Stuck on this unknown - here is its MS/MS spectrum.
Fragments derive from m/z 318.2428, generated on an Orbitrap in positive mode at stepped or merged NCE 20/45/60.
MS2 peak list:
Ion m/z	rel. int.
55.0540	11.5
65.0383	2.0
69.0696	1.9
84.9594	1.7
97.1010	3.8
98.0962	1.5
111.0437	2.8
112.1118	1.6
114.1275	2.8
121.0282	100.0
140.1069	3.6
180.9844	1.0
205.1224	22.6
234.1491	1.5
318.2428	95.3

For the [M+H]+ case the neutral comes to 318.2428 - 1.0073 = 317.2355 Da.
Against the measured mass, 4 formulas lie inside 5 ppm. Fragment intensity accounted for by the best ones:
C20H31NO2 +0.1 ppm, 98%
C13H31N7S -2.0 ppm, 31%
C15H32ClN5 +2.8 ppm, 31%
C17H32FNO3 -3.5 ppm, 17%
Since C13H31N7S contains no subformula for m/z 121.0282, and C20H31NO2 yields C7H5O2+, the latter is preferred.
Formula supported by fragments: C20H31NO2, +0.1 ppm, RDBE 6.
Taking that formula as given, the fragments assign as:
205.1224 C13H17O2+, loss of C7H15N
140.1069 C8H14NO+, loss of C12H18O
121.0282 C7H5O2+, loss of C13H27N
97.1010 C7H13+, loss of C13H19NO2
55.0540 C4H7+, loss of C16H25NO2
Substructures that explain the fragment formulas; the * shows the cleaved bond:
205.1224 *C(=O)c1ccc(OCCCCCC)cc1
140.1069 *C(=O)N1CC(C)CC(C)C1
121.0282 *Oc1ccc(C(*)=O)cc1
97.1010 *CC(C)CC(C)C*
This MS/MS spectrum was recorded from C(=O)(c1ccc(OCCCCCC)cc1)N1CC(C)CC(C)C1, which has the formula C20H31NO2.
